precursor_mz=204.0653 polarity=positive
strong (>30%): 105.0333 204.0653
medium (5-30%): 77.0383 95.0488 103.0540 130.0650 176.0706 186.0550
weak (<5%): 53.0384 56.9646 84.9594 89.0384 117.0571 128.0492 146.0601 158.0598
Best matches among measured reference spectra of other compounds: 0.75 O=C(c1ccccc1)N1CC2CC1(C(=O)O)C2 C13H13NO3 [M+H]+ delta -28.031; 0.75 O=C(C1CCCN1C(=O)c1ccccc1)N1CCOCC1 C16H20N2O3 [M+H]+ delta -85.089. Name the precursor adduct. [M+H]+. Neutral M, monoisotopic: 203.0582. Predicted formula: C11H9NO3. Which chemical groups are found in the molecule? carboxylic acid, benzene ring. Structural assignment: Cc1nc(C(=O)O)c(-c2ccccc2)o1. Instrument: Orbitrap ID-X. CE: merged NCE 20/45/60.
